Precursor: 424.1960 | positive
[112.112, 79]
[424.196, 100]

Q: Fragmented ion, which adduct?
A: [M+H]+
Q: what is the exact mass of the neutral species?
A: 423.1882
Q: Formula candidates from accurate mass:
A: C11H27F2N7O8 (-0.5 ppm), C20H24F3N5O2 (+1.2 ppm), C20H27F2N5OS (-4.1 ppm); 59 CHNOPSFCl formulas within 5 ppm
Q: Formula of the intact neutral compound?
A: C20H24F3N5O2
Q: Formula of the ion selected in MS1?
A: C20H25F3N5O2+
Q: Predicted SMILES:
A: CC1CCCCN1CC(=O)Nc1ccc(F)c(NC(=O)c2cnn(C)c2C(F)F)c1
Q: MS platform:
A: Orbitrap ID-X
Q: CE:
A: NCE 20%
